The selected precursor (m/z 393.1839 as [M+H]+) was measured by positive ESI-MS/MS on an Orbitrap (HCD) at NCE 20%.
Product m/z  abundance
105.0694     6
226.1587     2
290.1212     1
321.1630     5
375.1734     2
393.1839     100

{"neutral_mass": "392.1770", "formula": "C20H28N2O4S", "smiles": "CC1OC2(CC3CCC(C2)N3S(=O)(=O)CCc2ccccc2)CN(C)C1=O"}
